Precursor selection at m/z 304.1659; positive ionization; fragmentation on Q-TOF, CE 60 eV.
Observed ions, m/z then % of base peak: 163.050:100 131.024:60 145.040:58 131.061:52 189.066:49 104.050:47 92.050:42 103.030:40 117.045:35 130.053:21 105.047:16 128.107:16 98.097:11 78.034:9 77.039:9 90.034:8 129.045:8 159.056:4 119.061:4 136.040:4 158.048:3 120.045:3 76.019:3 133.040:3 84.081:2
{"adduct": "[M+H]+", "neutral_mass": "303.1583", "formula": "C16H21N3O3", "smiles": "COC(=O)c1cccn2cc(CN3CCOC(C)(C)C3)nc12"}
